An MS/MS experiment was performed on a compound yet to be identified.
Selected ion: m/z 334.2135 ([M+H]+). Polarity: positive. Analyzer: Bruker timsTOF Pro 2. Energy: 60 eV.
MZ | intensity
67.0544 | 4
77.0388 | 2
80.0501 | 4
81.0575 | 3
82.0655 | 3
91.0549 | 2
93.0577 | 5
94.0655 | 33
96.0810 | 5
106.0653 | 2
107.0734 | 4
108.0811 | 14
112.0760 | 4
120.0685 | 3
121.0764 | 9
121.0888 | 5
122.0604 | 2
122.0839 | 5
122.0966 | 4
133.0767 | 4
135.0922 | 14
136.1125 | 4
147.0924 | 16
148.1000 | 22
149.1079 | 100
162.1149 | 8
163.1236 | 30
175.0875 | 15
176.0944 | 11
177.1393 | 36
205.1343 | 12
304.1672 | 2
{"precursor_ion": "C18H28N3O3+", "fragments": "177.1393 C11H17N2+, 149.1079 C9H13N2+, 94.0655 C6H8N+", "formula": "C18H27N3O3", "smiles": "CCC(C)c1nc(C)c(CC(=O)NC2CCC(C(=O)O)C2)c(C)n1"}
